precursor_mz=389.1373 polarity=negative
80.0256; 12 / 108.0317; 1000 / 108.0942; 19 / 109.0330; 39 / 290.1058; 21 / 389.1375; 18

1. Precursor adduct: [M-H]-
2. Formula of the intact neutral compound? C20H18N6O3
3. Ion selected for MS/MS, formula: C20H17N6O3-
4. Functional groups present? amide, benzene ring
5. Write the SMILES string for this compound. Cc1cccc(Oc2cccc(NC(=O)CCc3nc(-c4nnc[nH]4)no3)c2)c1
6. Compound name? N-[3-(3-methylphenoxy)phenyl]-3-[3-(4H-1,2,4-triazol-3-yl)-1,2,4-oxadiazol-5-yl]propanamide
7. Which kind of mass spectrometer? Bruker timsTOF Pro 2
8. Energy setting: 20 eV
9. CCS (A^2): 194.6
